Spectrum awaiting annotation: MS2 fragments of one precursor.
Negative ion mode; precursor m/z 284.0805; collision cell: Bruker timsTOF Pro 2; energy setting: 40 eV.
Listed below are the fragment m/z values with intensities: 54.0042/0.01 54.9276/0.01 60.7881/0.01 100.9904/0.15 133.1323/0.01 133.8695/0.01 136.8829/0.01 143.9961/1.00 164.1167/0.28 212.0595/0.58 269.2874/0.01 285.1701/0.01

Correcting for [M-H]-, the parent compound comes out at 284.0805 + 1.0073 = 285.0878 Da.
10 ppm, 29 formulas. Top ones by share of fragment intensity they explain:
C11H16N3O4P -0.2 ppm, 82%
C12H16ClN3O3 -0.9 ppm, 82%
C10H12FN5O4 +1.6 ppm, 82%
Coverage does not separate C12H16ClN3O3 from C11H16N3O4P; the formula is C12H16ClN3O3 (-0.9 ppm, RDBE 6).
Main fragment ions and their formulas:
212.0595 C9H11ClN3O-, loss of C3H4O2
143.9961 C4H3ClN3O-, loss of C8H12O2
100.9904 C3H2ClN2-, loss of C9H13NO3
Our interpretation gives 1-(5-chloro-4-ethoxypyrimidin-2-yl)piperidine-3-carboxylic acid (C12H16ClN3O3): CCOc1nc(N2CCCC(C(=O)O)C2)ncc1Cl
